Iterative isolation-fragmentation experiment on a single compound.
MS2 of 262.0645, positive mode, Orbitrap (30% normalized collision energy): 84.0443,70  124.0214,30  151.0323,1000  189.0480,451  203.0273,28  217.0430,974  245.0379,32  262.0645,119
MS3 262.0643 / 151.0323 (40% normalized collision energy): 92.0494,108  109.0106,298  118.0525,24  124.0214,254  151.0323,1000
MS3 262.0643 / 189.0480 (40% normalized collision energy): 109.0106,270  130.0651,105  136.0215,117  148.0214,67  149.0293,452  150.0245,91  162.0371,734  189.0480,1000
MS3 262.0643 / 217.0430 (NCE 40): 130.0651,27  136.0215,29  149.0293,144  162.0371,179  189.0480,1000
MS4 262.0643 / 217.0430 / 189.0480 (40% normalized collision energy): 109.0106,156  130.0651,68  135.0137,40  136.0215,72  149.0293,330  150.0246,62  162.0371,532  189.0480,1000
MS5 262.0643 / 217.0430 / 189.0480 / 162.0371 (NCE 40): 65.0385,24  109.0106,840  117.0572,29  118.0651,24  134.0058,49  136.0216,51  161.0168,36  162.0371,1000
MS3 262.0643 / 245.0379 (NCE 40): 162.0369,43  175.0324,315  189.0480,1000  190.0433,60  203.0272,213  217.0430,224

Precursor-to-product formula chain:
C12H12N3O2S+, minus C5H5NO2 gives C7H7N2S+
C12H12N3O2S+, minus C2H3NO2 gives C10H9N2S+
C12H12N3O2S+, minus CH3NO gives C11H9N2OS+, minus CO gives C10H9N2S+, minus CHN gives C9H8NS+
C12H12N3O2S+, minus H3N gives C12H9N2O2S+
Adduct	[M+H]+
Formula	C12H11N3O2S
Smiles	O=C1CCC(Nc2nc3ccccc3s2)C(=O)N1
